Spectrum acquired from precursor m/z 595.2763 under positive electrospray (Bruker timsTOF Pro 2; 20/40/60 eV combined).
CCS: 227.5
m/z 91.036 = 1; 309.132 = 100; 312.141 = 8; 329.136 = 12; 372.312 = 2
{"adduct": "[2M+Na]+", "formula": "C15H18N4O2", "groups": "lactam; aniline nitrogen; benzene ring", "smiles": "CC(C)c1nc(CNc2ccc3c(c2)C(=O)NCC3)no1"}
